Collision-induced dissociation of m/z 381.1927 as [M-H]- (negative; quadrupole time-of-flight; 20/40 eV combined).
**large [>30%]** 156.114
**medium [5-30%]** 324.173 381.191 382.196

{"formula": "C21H26N4O3", "groups": "urea; benzene ring; piperidine", "name": "4-[(methylcarbamoyl)amino]-N-[(3-phenoxyphenyl)methyl]piperidine-1-carboxamide", "smiles": "CNC(=O)NC1CCN(C(=O)NCc2cccc(Oc3ccccc3)c2)CC1"}
